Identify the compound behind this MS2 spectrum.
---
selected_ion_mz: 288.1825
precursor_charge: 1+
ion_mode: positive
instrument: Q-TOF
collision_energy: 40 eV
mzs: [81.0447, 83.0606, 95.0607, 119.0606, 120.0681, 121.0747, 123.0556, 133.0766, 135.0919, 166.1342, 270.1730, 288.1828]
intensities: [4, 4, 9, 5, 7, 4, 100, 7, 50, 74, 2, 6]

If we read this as [M+H]+, the neutral should be 288.1825 - 1.0073 = 287.1752 Da.
The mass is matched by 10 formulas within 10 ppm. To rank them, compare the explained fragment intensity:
C15H21N5O +2.1 ppm, 99%
C12H22FN5O2 -1.8 ppm, 94%
C13H26N3O2P -3.6 ppm, 94%
C12H25N5OS -9.6 ppm, 94%
C7H23ClFN9 +1.1 ppm, 84%
C15H21N5O was retained as the molecular formula: +2.1 ppm, RDBE 8, best fragment agreement.
Assigned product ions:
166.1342 C9H16N3+, loss of C6H6N2O
135.0919 C8H11N2+, loss of C7H11N3O
133.0766 C8H9N2+, loss of C7H13N3O
123.0556 C6H7N2O+, loss of C9H15N3
120.0681 C7H8N2+, loss of C8H14N3O
119.0606 C7H7N2+, loss of C8H15N3O
95.0607 C5H7N2+, loss of C10H15N3O
The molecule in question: 3-ethyl-N-({5H,6H,7H,8H-imidazo[1,2-a]pyridin-6-yl}methyl)-N-methyl-1H-pyrazole-5-carboxamide (C15H21N5O), SMILES n12ccnc1CCC(CN(C)C(=O)c1cc(CC)n[nH]1)C2.
